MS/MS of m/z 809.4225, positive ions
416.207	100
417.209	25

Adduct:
[2M+Na]+
Top-ranked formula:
C22H27N5O2
Instrument:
Bruker timsTOF Pro 2
CE:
stepped 20/40/60 eV
Collision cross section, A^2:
269.5
